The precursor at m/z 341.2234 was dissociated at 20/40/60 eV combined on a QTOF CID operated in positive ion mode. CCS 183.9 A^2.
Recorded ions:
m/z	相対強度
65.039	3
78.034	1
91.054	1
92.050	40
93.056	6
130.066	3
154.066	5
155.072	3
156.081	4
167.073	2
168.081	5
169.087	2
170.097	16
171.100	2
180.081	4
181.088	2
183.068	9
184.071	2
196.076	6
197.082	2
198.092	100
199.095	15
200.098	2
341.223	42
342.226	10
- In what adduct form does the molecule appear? [M+H]+
- Molecular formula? C21H28N2O2
- Proposed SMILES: CC1(C)CC(CNCc2ccccc2OCc2ccccn2)CCO1
